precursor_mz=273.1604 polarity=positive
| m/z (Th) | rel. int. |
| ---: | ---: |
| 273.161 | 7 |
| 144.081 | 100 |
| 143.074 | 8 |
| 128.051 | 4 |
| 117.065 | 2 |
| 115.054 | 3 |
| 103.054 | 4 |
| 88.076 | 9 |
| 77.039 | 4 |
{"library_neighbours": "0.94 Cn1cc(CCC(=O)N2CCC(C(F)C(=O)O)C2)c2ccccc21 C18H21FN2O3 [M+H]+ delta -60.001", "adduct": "[M+H]+", "neutral_mass": "272.1525", "formula": "C16H20N2O2", "fragments": "144.081 C10H10N+, 143.074 C10H9N+, 88.076 C4H10NO+", "smiles": "Cn1cc(CCC(=O)N2CCOCC2)c2ccccc21", "instrument": "Bruker timsTOF Pro 2", "collision_energy": "20/40/60 eV combined", "ccs": "161.6"}
